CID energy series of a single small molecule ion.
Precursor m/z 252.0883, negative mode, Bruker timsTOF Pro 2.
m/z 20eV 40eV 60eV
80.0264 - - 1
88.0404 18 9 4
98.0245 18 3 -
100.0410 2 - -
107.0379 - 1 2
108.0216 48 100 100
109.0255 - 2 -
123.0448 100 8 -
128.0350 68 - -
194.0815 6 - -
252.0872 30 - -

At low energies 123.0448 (C7H7O2-) dominates the spectrum; 108.0216 (C6H4O2-) does so at high energies.
1. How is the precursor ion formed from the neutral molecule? [M-H]-
2. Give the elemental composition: C12H15NO5
3. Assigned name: 2-[2-(2-methoxyphenoxy)acetamido]propanoic acid
4. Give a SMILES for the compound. COc1ccccc1OCC(=O)NC(C)C(=O)O
